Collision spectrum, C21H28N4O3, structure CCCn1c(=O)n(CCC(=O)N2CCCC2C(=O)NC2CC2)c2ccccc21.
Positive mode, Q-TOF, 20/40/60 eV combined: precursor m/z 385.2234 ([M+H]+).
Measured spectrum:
**major (30-100%)** 231.1145 / 189.1034
**moderate (5-30%)** 385.2244 / 147.0560 / 119.0610
**minor (0-5%)** 328.1666 / 177.1032 / 124.0761
CCS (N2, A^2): 191.3
